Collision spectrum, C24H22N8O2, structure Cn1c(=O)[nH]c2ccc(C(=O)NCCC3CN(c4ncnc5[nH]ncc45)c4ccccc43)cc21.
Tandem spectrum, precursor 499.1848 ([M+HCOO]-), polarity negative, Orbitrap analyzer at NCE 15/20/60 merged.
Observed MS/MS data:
453.1797 100 C24H21N8O2-
147.0557 71 C8H7N2O-
262.1089 32
190.0615 27 C9H8N3O2-
279.1356 23
41.9981 15 CNO-
65.0139 9
247.0854 8
216.0770 8 C11H10N3O2-
92.0248 8
132.0323 7
250.1090 7
234.0777 5
119.0357 4 C5H3N4-
90.0092 4
160.0624 3 C7H6N5-
